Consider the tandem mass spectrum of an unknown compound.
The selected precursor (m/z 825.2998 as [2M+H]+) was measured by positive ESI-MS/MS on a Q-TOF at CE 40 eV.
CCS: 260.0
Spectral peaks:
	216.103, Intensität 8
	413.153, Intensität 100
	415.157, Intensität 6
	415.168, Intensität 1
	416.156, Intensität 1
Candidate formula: C22H24N2O4S
What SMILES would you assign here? O=C(NCc1ccc2c(c1)CCS2(=O)=O)C1CCCN(C(=O)c2ccccc2)C1
